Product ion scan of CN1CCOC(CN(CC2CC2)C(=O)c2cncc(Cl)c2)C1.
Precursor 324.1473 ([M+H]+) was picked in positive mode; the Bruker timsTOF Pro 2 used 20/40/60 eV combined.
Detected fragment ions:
86.0967|6 [C5H12N+] 111.9957|14 [C5H3ClN+] 112.0765|23 [C6H10NO+] 114.0922|50 [C6H12NO+] 139.9906|11 [C6H3ClNO+] 168.1386|6 [C10H18NO+] 225.0791|9 [C11H14ClN2O+] 270.1001|26 [C12H17ClN3O2+] 324.1476|100 [C16H23ClN3O2+]
CCS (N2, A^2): 184.9
